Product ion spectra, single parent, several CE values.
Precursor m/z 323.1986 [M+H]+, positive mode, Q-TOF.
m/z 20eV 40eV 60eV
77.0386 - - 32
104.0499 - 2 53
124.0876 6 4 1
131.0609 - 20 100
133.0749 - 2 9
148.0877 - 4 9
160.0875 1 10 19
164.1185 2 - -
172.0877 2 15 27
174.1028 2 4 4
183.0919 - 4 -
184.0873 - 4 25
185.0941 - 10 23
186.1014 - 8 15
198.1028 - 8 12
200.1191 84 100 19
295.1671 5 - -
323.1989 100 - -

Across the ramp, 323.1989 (C18H23N6+) is the base peak at the low end and 131.0609 (C8H7N2+) at the high end.
{"formula": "C18H22N6", "name": "2,6-dimethyl-4-(3-{methyl[(pyrimidin-2-yl)methyl]amino}pyrrolidin-1-yl)pyridine-3-carbonitrile", "smiles": "C1CN(c2cc(C)nc(C)c2C#N)CC1N(C)Cc1ncccn1"}
